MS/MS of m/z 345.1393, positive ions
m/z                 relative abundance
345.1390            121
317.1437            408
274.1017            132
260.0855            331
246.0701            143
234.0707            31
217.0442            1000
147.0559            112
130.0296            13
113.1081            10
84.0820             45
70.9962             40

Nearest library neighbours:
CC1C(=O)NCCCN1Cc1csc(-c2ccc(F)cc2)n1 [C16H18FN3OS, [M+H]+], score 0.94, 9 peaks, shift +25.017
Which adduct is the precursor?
[M+H]+
Formulas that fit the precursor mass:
C12H24O11 (+0.5 ppm), C9H16F4N8O2 (-3.5 ppm), C17H20N4O2S (+3.9 ppm), C11H20ClF3N6O (-5.5 ppm), C10H21FN4O8 (-6.7 ppm); 69 CHNOPSFCl formulas within 10 ppm
Formula:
C17H20N4O2S
Output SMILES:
CC1C(=O)NCCCN1Cc1csc(-c2ccc(C(N)=O)cc2)n1
Instrument:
Bruker timsTOF Pro 2
Collision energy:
20/40/60 eV combined
CCS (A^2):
183.5
